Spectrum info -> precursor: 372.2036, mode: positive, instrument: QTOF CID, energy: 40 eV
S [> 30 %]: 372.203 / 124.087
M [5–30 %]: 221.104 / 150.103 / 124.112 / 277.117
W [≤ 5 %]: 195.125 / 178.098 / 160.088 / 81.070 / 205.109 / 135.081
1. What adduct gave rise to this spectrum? [M+H]+
2. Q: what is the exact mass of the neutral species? 371.1957
3. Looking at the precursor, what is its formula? C19H26N5O3+
4. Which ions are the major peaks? 277.117 C12H15N5O3+; 221.104 C10H13N4O2+; 195.125 C9H15N4O+; 178.098 C9H12N3O+; 150.103 C8H12N3+; 124.112 C8H14N+; 124.087 C6H10N3+
5. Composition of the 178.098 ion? C9H12N3O+
6. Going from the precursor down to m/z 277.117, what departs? C7H11
7. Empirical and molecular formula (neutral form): C19H25N5O3
8. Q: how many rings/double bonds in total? 10
9. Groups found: lactam, imide, urea, pyrrolidine, pyrazole
10. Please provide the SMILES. C1(N2C(=O)C3CC4CCCCC4N3C2=O)CCN(c2cc(C)nn2C)C1=O
